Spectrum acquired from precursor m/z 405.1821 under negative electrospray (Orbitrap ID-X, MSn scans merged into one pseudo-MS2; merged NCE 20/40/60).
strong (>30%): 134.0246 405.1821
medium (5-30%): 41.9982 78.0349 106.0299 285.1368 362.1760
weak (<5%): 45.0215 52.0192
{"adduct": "[M-H]-", "formula": "C24H26N2O4", "groups": "amide, alcohol, benzene ring", "smiles": "NC(=O)c1cccc(Oc2ccc(NC(=O)C34CC5CC(CC(O)(C5)C3)C4)cc2)c1"}
